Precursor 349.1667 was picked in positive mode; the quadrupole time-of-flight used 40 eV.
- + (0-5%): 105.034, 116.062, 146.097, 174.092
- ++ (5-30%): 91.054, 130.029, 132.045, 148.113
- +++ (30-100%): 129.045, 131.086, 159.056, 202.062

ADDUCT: [M+H]+
FORMULA: C20H20N4O2
GROUPS: urea, benzene ring, pyrrolidine, pyrimidine
SMILES: O=C(NCc1nc2ccccc2c(=O)[nH]1)N1CCC(c2ccccc2)C1
